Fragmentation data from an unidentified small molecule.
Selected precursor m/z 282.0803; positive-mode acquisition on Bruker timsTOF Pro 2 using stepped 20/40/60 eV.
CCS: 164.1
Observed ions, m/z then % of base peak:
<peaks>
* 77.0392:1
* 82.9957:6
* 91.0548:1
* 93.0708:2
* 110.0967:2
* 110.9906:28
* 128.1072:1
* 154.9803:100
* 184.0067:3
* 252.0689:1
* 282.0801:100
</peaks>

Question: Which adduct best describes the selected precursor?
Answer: [M+H]+
Question: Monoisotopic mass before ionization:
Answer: 281.0722
Question: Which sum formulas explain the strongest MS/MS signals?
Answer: 154.9803 C6H3O3S+; 110.9906 C5H3OS+; 82.9957 C4H3S+
Question: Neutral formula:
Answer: C13H15NO4S
Question: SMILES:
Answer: O=C(O)c1ccc(C(=O)N2CCC3(CCOC3)C2)s1
